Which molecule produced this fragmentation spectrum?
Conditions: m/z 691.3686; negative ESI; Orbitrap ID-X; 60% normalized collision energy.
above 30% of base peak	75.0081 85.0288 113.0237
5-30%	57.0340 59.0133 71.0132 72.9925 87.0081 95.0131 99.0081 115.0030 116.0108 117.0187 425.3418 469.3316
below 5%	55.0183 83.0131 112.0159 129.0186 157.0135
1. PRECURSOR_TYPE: [M+HCOO]-
2. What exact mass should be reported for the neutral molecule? 646.3717
3. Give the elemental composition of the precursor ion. C37H55O12-
4. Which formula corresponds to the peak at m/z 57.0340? C3H5O-
5. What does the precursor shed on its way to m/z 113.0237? C32H50O9
6. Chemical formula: C36H54O10
7. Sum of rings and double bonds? 10
8. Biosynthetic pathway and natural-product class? Terpenoids / Triterpenoids / Oleanane triterpenoids
9. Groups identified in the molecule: carboxylic acid; ketone; alcohol; glycoside
10. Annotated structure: CC1(C(=O)O)CCC2(C)CCC3(C)C(=CC(=O)C4C5(C)CCC(OC6OC(C(=O)O)C(O)C(O)C6O)C(C)(C)C5CCC43C)C2C1
11. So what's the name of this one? Monoglucuronylglycyrrhetinic acid
12. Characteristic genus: Glycyrrhiza
